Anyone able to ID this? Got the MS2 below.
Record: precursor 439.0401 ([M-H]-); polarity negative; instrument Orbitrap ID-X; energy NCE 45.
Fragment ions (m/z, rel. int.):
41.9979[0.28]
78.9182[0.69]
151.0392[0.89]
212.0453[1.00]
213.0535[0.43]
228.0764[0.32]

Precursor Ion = C20H16BrN4O3-
Fragments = 213.0535 C11H7N3O2-; 212.0453 C11H6N3O2-; 78.9182 Br-
Formula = C20H17BrN4O3
Rdbe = 14
Smiles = n1ccnc(C(=O)NCc2ccc(Br)cc2)c1NC(=O)c1ccc(OC)cc1
Name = N-[(4-BROMOPHENYL)METHYL]-3-(4-METHOXYBENZAMIDO)PYRAZINE-2-CARBOXAMIDE
